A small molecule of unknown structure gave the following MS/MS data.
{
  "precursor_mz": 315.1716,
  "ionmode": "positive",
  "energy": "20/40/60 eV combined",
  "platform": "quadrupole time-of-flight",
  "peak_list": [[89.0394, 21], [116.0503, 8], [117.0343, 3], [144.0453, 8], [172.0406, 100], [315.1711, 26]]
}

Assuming [M+H]+, what neutral mass results? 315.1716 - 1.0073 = 314.1643 Da.
Only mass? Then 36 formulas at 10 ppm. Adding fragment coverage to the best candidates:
C9H24FN6O3P +3.7 ppm, 71%
C18H22N2O3 +4.1 ppm, 100%
C13H23ClN6O +6.8 ppm, 86%
We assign C18H22N2O3, which fits the MS/MS peaks best (+4.1 ppm; RDBE = 9).
Explaining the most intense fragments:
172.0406 C10H6NO2+, loss of C8H17NO
144.0453 C9H6NO+, loss of C9H17NO2
117.0343 C8H5O+, loss of C10H18N2O2
116.0503 C8H6N+, loss of C10H17NO3
89.0394 C7H5+, loss of C11H18N2O3
Matched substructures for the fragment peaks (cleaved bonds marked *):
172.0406 *C(=O)c1ccc(-c2cnco2)cc1
144.0453 *c1ccc(-c2cnco2)cc1
What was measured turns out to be CC(C)CC1COCCN1C(=O)c1ccc(-c2cnco2)cc1, i.e. C18H22N2O3.
